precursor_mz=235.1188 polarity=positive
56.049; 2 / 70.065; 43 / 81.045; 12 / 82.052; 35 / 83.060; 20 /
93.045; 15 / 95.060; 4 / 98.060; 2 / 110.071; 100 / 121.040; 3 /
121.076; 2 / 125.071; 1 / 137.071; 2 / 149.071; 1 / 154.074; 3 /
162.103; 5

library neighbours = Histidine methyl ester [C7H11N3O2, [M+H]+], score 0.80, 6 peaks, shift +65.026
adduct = [M+H]+
neutral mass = 234.1117
candidate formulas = C11H14N4O2 (-0.6 ppm), C11H22OS2 (+1.4 ppm), C6H15ClN8 (+3.0 ppm), C6H14F4N4O (+4.9 ppm)
formula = C11H14N4O2
precursor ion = C11H15N4O2+
fragments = 110.071 C5H8N3+, 82.052 C4H6N2+, 70.065 C4H8N+
diagnostic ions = 110.071 = histidine immonium; 70.065 = pyrrolinium (proline/pyrrolidine immonium)
class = Carboxylic acids and derivatives / Amino acids, peptides, and analogues
smiles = O=C1NC(Cc2cnc[nH]2)C(=O)N2CCCC12
name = Cyclo(his-pro)
instrument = Orbitrap ID-X
collision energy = NCE 60
